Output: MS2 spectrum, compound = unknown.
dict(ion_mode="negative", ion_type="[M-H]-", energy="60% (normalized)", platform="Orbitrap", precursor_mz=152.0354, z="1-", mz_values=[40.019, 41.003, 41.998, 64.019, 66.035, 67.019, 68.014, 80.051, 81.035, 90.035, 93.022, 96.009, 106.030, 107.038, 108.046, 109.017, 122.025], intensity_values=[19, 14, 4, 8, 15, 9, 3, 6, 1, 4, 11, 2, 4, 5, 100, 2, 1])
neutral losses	CO2 (carbon dioxide) to 108.046
formula	C7H7NO3
smiles	Cc1cc(C(=O)O)[nH]c(=O)c1
